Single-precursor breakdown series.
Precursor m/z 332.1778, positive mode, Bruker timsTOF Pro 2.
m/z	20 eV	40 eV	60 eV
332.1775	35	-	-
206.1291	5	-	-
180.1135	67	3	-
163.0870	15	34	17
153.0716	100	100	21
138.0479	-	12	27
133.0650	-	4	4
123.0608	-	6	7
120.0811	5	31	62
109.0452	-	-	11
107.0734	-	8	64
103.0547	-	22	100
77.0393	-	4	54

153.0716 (C9H10FO+) dominates at low energy and 103.0547 (C8H7+) at high energy.
Ion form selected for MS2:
[M+H]+
Base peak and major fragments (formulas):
180.1135 C9H14N3O+, 163.0870 C9H11N2O+, 153.0716 C9H10FO+, 120.0811 C8H10N+, 109.0452 C7H6F+, 107.0734 C7H9N+, 103.0547 C8H7+
Suggest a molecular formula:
C18H22FN3O2
What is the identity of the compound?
3-[1-(2-fluoro-6-methoxyphenyl)ethyl]-1-[2-(6-methylpyridin-3-yl)ethyl]urea
What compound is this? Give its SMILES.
COc1cccc(F)c1C(C)NC(=O)NCCc1ccc(C)nc1
